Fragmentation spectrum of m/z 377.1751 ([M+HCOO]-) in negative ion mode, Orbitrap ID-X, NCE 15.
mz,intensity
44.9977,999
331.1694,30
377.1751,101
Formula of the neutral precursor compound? C15H28N2O4S
Q: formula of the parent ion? C16H29N2O6S-
Connectivity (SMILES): CS(=O)(=O)C1CCCN(C(=O)NCCC2CCOCC2)CC1
